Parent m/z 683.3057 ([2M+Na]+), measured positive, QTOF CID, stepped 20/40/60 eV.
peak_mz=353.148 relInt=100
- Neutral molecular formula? C18H22N2O4
- Elemental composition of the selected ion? C36H44N4NaO8+
